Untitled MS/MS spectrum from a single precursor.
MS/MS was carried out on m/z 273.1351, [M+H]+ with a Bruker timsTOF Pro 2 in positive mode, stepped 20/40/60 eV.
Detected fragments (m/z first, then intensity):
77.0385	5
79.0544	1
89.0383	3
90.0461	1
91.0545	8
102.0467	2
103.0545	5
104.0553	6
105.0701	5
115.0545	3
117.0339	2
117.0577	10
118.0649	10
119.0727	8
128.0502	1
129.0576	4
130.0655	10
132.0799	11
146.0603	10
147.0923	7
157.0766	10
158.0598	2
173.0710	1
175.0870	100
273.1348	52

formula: C14H16N4O2
smiles: CCc1noc(CNc2ccc3c(c2)CCNC3=O)n1
